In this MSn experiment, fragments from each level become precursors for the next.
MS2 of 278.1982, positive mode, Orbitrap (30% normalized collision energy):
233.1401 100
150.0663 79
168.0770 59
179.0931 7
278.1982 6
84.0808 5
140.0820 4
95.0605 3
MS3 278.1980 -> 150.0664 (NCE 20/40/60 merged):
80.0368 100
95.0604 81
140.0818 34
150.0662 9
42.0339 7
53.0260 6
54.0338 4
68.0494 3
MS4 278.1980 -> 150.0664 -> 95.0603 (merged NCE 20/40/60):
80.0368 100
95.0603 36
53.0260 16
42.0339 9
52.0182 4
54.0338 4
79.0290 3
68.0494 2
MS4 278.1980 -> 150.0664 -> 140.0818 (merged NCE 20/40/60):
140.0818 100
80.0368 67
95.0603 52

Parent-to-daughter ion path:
C14H24N5O+ -(C7H16N2)-> C7H8N3O+ -(C2HNO)-> C5H7N2+
{"adduct": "[M+H]+", "formula": "C14H23N5O", "name": "5-[3-(dimethylamino)piperidine-1-carbonyl]-N,N-dimethylpyrazin-2-amine", "smiles": "CN(C)c1cnc(C(=O)N2CCCC(N(C)C)C2)cn1"}
